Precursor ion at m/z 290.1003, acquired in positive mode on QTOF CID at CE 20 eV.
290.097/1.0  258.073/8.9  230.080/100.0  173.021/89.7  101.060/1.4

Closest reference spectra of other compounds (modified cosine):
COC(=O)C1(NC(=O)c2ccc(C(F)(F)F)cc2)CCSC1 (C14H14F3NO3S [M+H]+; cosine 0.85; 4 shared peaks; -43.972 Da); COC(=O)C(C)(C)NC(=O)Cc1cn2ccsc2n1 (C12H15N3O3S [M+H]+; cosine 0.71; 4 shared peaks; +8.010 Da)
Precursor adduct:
[M+H]+
Exact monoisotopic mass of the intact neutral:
289.0926
Candidate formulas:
C13H14F3NO3 (+1.5 ppm), C11H11N7O3 (+2.4 ppm), C9H16N5O4P (-3.3 ppm), C11H14ClF2N5 (+8.5 ppm), C13H20ClNO2S (+9.3 ppm); 39 CHNOPSFCl formulas within 10 ppm
Neutral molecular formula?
C13H14F3NO3
Structure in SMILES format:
COC(=O)C(C)(C)NC(=O)c1ccc(C(F)(F)F)cc1
